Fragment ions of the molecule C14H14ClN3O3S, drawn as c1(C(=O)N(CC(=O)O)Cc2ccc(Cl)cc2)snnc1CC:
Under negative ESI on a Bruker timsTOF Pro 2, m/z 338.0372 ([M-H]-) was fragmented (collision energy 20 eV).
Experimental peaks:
338.038 4 C14H13ClN3O3S-
266.042 5
250.066 2 C11H12N3O2S-
220.054 100
166.007 72 C8H5ClNO-
138.012 31 C7H5ClN-
85.012 4
